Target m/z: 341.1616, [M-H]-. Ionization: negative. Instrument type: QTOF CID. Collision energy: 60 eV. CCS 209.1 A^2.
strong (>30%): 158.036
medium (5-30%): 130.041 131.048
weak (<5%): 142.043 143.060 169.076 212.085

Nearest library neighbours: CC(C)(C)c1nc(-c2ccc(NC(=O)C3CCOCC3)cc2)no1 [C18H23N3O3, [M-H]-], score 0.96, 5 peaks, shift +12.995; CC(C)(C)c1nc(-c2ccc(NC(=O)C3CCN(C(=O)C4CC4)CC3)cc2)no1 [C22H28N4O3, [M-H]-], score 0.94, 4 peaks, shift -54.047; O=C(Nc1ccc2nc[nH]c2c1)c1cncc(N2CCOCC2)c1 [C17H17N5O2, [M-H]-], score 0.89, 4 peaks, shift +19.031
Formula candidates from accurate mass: C16H24F2N4S (-0.3 ppm), C18H22N4O3 (-0.9 ppm), C13H23ClN8O (+1.6 ppm), C16H19FN8 (-8.2 ppm); 48 CHNOPSFCl formulas within 10 ppm
Determine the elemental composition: C18H22N4O3
Exercise: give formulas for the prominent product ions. 158.036 C8H4N3O-, 131.048 C9H7O-, 130.041 C7H4N3-
Compound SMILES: c1cc(-c2noc(C(C)(C)C)n2)ccc1NC(=O)C1CCC(=O)NC1
Which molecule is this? N-[4-(5-tert-butyl-1,2,4-oxadiazol-3-yl)phenyl]-6-oxopiperidine-3-carboxamide
